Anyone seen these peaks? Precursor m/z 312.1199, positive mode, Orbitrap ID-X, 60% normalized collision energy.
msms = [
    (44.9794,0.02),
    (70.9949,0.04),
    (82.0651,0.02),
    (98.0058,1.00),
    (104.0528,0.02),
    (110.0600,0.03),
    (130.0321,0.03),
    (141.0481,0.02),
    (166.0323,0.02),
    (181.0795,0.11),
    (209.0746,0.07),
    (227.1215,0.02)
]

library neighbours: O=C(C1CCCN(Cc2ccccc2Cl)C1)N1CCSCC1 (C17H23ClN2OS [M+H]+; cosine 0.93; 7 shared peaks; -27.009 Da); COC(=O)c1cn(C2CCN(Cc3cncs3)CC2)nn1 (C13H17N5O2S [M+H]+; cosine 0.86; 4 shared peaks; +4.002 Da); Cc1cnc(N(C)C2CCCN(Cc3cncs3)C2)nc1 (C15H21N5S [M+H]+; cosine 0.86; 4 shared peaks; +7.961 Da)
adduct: [M+H]+
formula: C14H21N3OS2
fragments: 209.0746 C10H13N2OS+, 181.0795 C9H13N2S+, 110.0600 C6H8NO+, 98.0058 C4H4NS+, 70.9949 C3H3S+
name: 4-{1-[(1,3-thiazol-5-yl)methyl]piperidine-3-carbonyl}thiomorpholine
smiles: O=C(C1CCCN(Cc2cncs2)C1)N1CCSCC1
